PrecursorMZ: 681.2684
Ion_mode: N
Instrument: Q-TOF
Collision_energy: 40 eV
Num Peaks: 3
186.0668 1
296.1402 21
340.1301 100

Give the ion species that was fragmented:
[2M-H]-
Monoisotopic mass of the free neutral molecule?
341.1376
Empirical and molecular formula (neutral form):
C18H19N3O4
Determine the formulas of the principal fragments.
340.1301 C18H18N3O4-; 296.1402 C17H18N3O2-
Molecular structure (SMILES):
O=C(c1cc(-c2ccccc2)[nH]n1)N1CC2COCCC2(C(=O)O)C1
Structure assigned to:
(3aS,7aS)-2-(5-phenyl-1H-pyrazole-3-carbonyl)-octahydropyrano[3,4-c]pyrrole-7a-carboxylic acid
